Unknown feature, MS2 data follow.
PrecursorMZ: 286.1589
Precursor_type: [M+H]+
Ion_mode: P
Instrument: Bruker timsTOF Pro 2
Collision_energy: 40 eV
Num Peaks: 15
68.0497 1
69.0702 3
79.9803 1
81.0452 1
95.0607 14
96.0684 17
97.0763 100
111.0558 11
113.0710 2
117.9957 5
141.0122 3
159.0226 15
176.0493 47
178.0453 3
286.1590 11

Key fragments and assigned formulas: 159.0226 C5H7N2O2S+, 141.0122 C5H5N2OS+, 117.9957 C3H4NO2S+, 97.0763 C5H9N2+, 96.0684 C5H8N2+, 95.0607 C5H7N2+, 69.0702 C5H9+. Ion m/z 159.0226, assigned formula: C5H7N2O2S+. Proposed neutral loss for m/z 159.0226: C8H17N. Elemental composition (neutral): C13H23N3O2S. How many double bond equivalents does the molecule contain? 4. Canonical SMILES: C1CCCCC(CNS(=O)(=O)c2cn(C)nc2C)C1.
